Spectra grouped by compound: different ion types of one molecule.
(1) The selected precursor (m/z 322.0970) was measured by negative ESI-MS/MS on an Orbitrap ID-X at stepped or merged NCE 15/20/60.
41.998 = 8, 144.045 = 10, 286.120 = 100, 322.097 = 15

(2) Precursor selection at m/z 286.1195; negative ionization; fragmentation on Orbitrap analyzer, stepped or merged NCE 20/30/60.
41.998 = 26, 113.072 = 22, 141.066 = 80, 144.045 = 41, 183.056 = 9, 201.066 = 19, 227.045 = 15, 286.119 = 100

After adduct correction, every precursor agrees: 287.1276 from 322.0970 as [M+Cl]-, 287.1268 from 286.1195 as [M-H]-.
Molecular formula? C15H17N3O3. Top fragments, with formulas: from the [M+Cl]- precursor, 286.120 C15H16N3O3-; 144.045 C9H6NO-; 41.998 CNO-. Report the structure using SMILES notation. CC(C)NC(=O)CNC(=O)c1ccnc(-c2ccco2)c1.
